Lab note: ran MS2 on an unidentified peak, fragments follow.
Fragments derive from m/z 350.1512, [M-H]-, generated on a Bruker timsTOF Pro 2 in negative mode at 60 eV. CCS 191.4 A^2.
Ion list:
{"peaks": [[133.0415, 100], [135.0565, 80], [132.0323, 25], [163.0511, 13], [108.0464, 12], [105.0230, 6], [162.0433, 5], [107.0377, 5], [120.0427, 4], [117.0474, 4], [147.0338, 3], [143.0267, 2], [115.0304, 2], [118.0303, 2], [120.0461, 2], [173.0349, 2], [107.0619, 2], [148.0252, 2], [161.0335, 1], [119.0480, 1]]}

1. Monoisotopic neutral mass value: 351.1583
2. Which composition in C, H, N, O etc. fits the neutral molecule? C20H21N3O3
3. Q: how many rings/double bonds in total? 12
4. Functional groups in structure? amide; lactam; tertiary amine; benzene ring
5. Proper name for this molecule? N-(3-oxo-3,4-dihydro-2H-1,4-benzoxazin-8-yl)-2-(1,2,3,4-tetrahydroisoquinolin-2-yl)propanamide
6. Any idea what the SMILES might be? CC(C(=O)Nc1cccc2c1OCC(=O)N2)N1CCc2ccccc2C1
